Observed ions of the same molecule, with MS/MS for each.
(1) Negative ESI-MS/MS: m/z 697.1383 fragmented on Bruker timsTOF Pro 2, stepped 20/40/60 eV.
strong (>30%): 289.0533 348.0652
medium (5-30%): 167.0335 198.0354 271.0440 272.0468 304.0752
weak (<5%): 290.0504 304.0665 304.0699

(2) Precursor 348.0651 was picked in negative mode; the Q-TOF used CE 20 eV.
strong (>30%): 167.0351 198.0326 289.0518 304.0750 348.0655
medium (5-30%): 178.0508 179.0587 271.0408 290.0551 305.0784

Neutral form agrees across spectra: 349.0728 from 697.1383 as [2M-H]-; 349.0724 from 348.0651 as [M-H]-.
{"formula": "C17H16ClNO5", "fragments": "from the [M-H]- precursor, 304.0750 C16H15ClNO3-, 289.0518 C15H12ClNO3-, 198.0326 C9H9ClNO2-, 179.0587 C9H9NO3-, 178.0508 C9H8NO3-", "smiles": "Clc1ccc(CN(CC(=O)O)C(=O)c2cc(OC)ccc2O)cc1"}
